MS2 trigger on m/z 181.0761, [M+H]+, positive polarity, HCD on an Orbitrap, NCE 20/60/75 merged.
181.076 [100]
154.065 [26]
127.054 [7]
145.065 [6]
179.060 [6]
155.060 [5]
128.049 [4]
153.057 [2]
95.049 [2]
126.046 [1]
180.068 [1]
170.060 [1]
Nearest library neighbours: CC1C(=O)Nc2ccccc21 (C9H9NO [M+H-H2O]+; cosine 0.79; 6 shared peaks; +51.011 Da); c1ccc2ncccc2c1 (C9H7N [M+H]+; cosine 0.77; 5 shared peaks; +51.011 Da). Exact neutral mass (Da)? 180.0687. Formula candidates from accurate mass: C12H8N2 (+0.4 ppm). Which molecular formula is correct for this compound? C12H8N2. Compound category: Organoheterocyclic compounds / Phenanthrolines. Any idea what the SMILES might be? c1cnc2c(c1)ccc1cccnc12. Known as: 1,10-phenanthroline.
